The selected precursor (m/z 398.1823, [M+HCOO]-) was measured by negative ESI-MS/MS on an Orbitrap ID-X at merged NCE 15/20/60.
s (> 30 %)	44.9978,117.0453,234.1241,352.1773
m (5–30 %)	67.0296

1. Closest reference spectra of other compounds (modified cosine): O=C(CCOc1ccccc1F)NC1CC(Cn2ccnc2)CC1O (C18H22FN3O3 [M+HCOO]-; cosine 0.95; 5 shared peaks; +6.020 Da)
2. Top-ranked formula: C19H23N5O2
3. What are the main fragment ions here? 352.1773 C19H22N5O2-; 234.1241 C12H16N3O2-; 117.0453 C7H5N2-
4. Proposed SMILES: O=C(CCn1ccc2cccnc21)NC1CC(Cn2cccn2)CC1O
